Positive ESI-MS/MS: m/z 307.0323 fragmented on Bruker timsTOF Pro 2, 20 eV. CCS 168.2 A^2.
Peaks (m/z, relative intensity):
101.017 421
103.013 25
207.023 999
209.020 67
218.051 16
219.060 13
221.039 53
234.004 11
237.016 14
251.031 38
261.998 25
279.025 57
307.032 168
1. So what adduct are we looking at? [M+H]+
2. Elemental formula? C12H10N4O2S2
3. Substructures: amide, methoxy, benzene ring, thiazole
4. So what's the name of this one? N-(6-methoxy-1,3-benzothiazol-2-yl)-4-methyl-1,2,3-thiadiazole-5-carboxamide
5. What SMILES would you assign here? COc1ccc2nc(NC(=O)c3snnc3C)sc2c1
